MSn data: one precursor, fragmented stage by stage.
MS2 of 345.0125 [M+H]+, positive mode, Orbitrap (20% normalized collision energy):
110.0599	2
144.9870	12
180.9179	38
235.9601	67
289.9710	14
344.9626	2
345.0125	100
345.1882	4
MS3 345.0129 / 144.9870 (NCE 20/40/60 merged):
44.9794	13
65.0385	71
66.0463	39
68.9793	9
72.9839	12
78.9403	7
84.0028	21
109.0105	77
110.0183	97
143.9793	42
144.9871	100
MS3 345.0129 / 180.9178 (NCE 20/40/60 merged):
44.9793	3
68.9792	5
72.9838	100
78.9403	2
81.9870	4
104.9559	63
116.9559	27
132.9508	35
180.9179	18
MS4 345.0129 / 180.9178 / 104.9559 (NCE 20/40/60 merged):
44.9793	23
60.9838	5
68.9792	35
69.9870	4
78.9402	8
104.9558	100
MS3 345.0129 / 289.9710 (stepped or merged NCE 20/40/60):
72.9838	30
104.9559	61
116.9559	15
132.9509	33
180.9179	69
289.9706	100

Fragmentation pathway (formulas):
C13H14ClN2O3S2+, minus C9H12N2O gives C4H2ClO2S2+
C13H14ClN2O3S2+, minus C3H5N gives C10H9ClNO3S2+
Empirical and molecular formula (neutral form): C13H13ClN2O3S2. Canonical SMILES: Cc1cc(OC2CN(S(=O)(=O)c3ccc(Cl)s3)C2)ccn1. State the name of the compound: 4-({1-[(5-chlorothiophen-2-yl)sulfonyl]azetidin-3-yl}oxy)-2-methylpyridine.
